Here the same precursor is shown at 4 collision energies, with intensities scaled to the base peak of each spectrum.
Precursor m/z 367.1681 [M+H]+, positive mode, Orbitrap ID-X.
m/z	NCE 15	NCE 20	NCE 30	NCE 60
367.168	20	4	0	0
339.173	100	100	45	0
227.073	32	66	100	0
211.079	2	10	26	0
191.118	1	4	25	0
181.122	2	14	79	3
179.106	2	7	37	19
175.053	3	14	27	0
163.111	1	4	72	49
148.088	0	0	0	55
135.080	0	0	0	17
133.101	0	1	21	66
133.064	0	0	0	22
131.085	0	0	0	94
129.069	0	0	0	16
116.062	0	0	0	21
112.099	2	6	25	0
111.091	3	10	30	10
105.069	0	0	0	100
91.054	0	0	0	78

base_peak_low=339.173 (C17H27N2O3S+); base_peak_high=105.069 (C8H9+)
Label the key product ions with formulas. 339.173 C17H27N2O3S+; 227.073 C11H15O3S+; 211.079 C11H15O2S+; 175.053 C6H11N2O2S+; 163.111 C11H15O+; 148.088 C10H12O+; 133.101 C10H13+; 131.085 C10H11+
Composition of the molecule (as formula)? C18H26N2O4S
Annotation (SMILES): COc1cc(C)c(S(=O)(=O)N2CCN(C3CC3)C(=O)C2)cc1C(C)C
